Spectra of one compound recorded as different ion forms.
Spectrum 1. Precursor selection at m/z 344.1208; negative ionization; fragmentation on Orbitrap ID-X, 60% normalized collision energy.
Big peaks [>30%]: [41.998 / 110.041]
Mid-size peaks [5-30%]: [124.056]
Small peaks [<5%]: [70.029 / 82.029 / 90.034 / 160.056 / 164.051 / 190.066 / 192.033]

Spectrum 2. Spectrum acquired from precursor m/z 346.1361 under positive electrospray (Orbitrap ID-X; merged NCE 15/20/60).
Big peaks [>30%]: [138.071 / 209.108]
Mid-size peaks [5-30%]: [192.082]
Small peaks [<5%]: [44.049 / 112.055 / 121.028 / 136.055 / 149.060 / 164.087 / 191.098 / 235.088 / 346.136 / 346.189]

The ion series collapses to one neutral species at 345.1281 from 344.1208 as [M-H]-; 345.1288 from 346.1361 as [M+H]+.
{"formula": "C18H17F2N3O2", "fragments": "from the [M-H]- precursor, 160.056 C10H7FN-, 124.056 C7H7FN-, 110.041 C6H5FN-, 41.998 CNO-", "smiles": "Cc1cc(N2CCC(NC(=O)Nc3ccc(F)cc3)C2=O)ccc1F", "name": "3-[1-(4-FLUORO-3-METHYLPHENYL)-2-OXOPYRROLIDIN-3-YL]-1-(4-FLUOROPHENYL)UREA"}
